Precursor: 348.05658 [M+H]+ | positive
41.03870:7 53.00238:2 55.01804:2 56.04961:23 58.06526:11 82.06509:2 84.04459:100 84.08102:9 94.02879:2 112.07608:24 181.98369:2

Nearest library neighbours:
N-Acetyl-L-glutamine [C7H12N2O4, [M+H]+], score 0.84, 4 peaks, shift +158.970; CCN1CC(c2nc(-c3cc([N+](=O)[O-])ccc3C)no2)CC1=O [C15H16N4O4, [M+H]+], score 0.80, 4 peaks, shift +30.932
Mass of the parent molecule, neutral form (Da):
347.0495
Candidate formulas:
C16H14ClN3O2S (-0.6 ppm), C8H18ClN5O4S2 (+1.2 ppm), C18H15Cl2NO2 (+3.8 ppm), C17H15ClNO3P (+4.3 ppm); 54 CHNOPSFCl formulas within 5 ppm
From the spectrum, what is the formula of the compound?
C16H14ClN3O2S
Fragment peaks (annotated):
112.07608 C6H10NO+; 84.04459 C4H6NO+; 56.04961 C3H6N+
What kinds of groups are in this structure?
lactam, benzene ring, thiophene, aryl chloride
SMILES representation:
CCN1CC(c2nc(-c3sc4ccccc4c3Cl)no2)CC1=O
Instrument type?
Orbitrap ID-X
Energy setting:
NCE 60%
